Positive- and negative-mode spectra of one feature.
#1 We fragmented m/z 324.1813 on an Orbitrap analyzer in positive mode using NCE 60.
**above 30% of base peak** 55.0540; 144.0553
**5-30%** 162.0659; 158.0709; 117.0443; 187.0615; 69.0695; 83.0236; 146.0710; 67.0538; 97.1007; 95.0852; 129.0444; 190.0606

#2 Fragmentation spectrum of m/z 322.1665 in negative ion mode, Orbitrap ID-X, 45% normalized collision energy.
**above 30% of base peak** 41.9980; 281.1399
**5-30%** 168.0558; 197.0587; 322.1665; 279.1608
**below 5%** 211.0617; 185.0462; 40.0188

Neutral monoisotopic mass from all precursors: 323.1740 from 324.1813 as [M+H]+; 323.1738 from 322.1665 as [M-H]-.
{"formula": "C18H21N5O", "fragments": "from the [M-H]- precursor, 281.1399 C16H17N4O-, 211.0617 C11H7N4O-, 168.0558 C10H6N3-", "name": "N-(CYCLOHEXYLMETHYL)-4-(5-METHYL-1,3,4-OXADIAZOL-2-YL)PHTHALAZIN-1-AMINE", "smiles": "Cc1nnc(-c2nnc(NCC3CCCCC3)c3ccccc23)o1"}
